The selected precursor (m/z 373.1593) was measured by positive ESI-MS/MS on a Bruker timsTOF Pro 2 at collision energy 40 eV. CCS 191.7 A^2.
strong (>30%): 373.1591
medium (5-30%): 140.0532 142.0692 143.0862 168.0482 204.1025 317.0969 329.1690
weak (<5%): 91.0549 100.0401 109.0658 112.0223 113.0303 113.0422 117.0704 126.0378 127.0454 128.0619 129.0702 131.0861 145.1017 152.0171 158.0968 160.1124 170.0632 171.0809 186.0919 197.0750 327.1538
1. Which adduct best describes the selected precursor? [M+H]+
2. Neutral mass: 372.1508
3. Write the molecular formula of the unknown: C20H24N2O3S
4. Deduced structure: CC(C)(C)c1ncsc1C(=O)N1CCC(C(=O)O)(c2ccccc2)CC1
